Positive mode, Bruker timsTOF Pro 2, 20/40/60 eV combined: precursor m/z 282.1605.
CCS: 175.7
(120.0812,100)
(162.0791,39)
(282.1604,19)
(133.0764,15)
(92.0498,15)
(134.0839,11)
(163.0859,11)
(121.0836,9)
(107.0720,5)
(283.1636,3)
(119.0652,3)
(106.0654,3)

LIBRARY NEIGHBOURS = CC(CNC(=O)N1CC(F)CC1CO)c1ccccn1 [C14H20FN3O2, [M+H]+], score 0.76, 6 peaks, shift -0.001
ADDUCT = [M+H]+
CANDIDATE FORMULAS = C17H19N3O (+1.5 ppm), C14H20FN3O2 (-2.6 ppm), C12H25FNO3P (-8.5 ppm); 15 CHNOPSFCl formulas within 10 ppm
FORMULA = C17H19N3O
GROUPS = lactam; aniline nitrogen; benzene ring; pyridine
SMILES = Cc1ccnc(C(C)Nc2ccc3c(c2)CCC(=O)N3)c1
